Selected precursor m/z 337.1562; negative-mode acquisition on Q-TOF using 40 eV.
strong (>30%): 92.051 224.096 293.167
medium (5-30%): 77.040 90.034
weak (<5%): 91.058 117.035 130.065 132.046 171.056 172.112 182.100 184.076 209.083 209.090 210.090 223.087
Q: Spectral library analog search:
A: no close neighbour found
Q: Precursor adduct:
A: [M-H]-
Q: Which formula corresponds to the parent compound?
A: C20H22N2O3
Q: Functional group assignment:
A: carboxylic acid, amide, benzene ring, pyridine
Q: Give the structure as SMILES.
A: c1cc(C(=O)N(Cc2ccccc2)C(C)C2CC2)nc(C)c1C(=O)O
